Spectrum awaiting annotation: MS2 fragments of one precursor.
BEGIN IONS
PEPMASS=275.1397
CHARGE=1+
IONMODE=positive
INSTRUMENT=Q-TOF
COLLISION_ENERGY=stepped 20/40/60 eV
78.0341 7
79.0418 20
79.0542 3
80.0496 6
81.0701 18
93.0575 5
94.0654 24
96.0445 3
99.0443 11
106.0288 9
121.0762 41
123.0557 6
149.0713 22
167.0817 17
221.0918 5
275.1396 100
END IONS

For [M+H]+ the neutral molecule weighs 275.1397 - 1.0073 = 274.1324.
Of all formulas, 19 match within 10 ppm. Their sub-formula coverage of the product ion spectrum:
C8H18N8OS 0.0 ppm, 83%
C15H18N2O3 +2.5 ppm, 100%
C9H19N6O2P +6.2 ppm, 100%
C8H15FN8O2 +8.1 ppm, 100%
Result: C15H18N2O3 (+2.5 ppm, RDBE 8). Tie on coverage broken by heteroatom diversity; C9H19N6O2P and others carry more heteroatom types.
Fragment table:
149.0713 C8H9N2O+, loss of C7H10O2
121.0762 C7H9N2+, loss of C8H10O3
94.0654 C6H8N+, loss of C9H11NO3
81.0701 C6H9+, loss of C9H10N2O3
79.0418 C5H5N+, loss of C10H14NO3
Structure: O=C(NCCOC(=O)C1CC=CCC1)c1ccncc1 (C15H18N2O3).
